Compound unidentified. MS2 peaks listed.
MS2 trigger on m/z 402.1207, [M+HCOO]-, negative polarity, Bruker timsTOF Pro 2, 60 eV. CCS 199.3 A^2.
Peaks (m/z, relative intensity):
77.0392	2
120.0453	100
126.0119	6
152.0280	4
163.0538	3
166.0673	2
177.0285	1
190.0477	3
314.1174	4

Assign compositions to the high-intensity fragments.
152.0280 C8H7ClN-; 126.0119 C6H5ClN-; 120.0453 C7H6NO-
Which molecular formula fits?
C19H20ClN3O2
From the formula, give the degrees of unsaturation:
11
What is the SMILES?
NC(=O)c1cccc(C(=O)NCC2CCN(c3ccc(Cl)cc3)C2)c1
Name:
N1-{[1-(4-chlorophenyl)pyrrolidin-3-yl]methyl}benzene-1,3-dicarboxamide
